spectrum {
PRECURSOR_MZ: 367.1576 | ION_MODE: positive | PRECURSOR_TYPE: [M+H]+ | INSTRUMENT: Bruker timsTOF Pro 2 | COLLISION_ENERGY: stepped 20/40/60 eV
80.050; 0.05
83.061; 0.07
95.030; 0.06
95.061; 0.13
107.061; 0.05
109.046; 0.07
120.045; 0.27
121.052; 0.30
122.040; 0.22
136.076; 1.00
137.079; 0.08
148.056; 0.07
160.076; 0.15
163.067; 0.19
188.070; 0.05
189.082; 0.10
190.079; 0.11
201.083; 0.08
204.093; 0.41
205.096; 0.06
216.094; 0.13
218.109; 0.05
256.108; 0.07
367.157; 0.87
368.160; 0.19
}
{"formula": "C20H19FN4O2", "smiles": "c1(N2CCC(Nc3cnn(-c4ccccc4F)c3)C2=O)ccccc1OC"}
